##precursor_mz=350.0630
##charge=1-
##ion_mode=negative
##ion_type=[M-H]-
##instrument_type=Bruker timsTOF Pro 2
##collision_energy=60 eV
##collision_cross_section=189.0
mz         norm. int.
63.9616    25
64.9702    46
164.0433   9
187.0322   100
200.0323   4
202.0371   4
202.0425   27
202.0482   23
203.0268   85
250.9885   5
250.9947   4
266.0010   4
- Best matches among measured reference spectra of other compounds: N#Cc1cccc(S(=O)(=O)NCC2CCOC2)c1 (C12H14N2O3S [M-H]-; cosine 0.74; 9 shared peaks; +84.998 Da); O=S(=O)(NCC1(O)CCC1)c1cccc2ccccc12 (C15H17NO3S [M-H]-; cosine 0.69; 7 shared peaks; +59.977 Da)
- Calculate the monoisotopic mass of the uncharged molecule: 351.0696
- Which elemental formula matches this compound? C17H18ClNO3S
- What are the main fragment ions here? 187.0322 C12H8Cl-; 64.9702 HO2S-; 63.9616 O2S-
- Annotated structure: O=S(=O)(NCC1CCCO1)c1ccc(-c2ccc(Cl)cc2)cc1
